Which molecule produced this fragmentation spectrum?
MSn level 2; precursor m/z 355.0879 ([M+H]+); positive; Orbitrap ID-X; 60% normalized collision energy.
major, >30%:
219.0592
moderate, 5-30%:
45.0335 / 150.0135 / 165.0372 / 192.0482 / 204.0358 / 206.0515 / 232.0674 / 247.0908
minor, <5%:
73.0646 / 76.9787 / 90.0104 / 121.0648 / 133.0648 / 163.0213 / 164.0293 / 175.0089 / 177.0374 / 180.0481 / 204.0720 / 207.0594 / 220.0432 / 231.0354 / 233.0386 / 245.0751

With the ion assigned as [M+H]+, the free molecule has mass 355.0879 - 1.0073 = 354.0806.
Neutral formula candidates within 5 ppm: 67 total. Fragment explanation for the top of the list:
C16H19ClN2O3S +0.4 ppm, 100%
C15H19N2O4PS +0.9 ppm, 100%
C9H19ClN8OS2 -1.6 ppm, 97%
C14H15FN4O4S +2.3 ppm, 99%
C12H20FN2O5PS -2.4 ppm, 96%
Spectrum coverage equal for C16H19ClN2O3S and C15H19N2O4PS. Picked C16H19ClN2O3S, +0.4 ppm, RDBE 8.
How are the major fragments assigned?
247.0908 C13H15N2OS+, loss of C3H5ClO2
232.0674 C12H12N2OS+, loss of C4H8ClO2
219.0592 C11H11N2OS+, loss of C5H9ClO2
206.0515 C10H10N2OS+, loss of C6H10ClO2
204.0358 C10H8N2OS+, loss of C6H12ClO2
192.0482 C10H10NOS+, loss of C6H10ClNO2
45.0335 C2H5O+, loss of C14H15ClN2O2S
Candidate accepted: COCCCN(C(=O)CCl)c1nc(-c2ccc(OC)cc2)cs1, C16H19ClN2O3S.
Predicted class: Anisoles
